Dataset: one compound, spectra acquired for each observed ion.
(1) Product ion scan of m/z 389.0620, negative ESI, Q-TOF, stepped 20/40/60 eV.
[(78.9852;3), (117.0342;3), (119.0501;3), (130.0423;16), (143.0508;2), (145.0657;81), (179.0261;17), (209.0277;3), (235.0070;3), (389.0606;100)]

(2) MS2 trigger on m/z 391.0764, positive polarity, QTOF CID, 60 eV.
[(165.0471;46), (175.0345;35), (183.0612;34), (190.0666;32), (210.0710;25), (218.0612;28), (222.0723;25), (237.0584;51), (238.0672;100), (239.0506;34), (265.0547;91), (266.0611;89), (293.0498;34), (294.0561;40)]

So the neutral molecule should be 390.0693 from 389.0620 as [M-H]-; 390.0691 from 391.0764 as [M+H]+.
- Suggest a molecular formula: C18H15FN2O5S
- Annotate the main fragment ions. from the [M-H]- precursor, 235.0070 C11H7O4S-; 209.0277 C10H9O3S-; 179.0261 C8H4FN2O2-; 130.0423 C9H6O-
- Proposed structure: CS(=O)(=O)Cc1c(C(=O)Nc2ccc(F)c(C(N)=O)c2)oc2ccccc12
